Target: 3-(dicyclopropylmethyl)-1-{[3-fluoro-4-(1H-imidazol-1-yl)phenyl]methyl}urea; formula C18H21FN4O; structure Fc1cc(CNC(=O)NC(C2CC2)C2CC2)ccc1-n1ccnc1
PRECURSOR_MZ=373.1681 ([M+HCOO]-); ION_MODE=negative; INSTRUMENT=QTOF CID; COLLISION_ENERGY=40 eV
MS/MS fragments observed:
strong (>30%): 161.0518 [C9H6FN2-]
medium (5-30%): 141.0456 [C9H5N2-]
weak (<5%): 190.0805 [C10H9FN3-]
CCS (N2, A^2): 194.8
